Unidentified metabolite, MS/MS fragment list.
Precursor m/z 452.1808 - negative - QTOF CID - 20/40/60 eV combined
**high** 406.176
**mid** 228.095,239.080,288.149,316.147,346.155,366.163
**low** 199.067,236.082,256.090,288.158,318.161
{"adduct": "[M+HCOO]-", "formula": "C21H24F3N3O2", "smiles": "Cc1cc(C)n(-c2ccc(CNC(=O)C3CC34CCOCC4)c(C(F)(F)F)c2)n1"}
